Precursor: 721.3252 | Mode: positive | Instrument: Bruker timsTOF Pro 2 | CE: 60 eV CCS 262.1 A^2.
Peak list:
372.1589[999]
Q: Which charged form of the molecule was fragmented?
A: [2M+Na]+
Q: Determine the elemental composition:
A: C22H23NO3
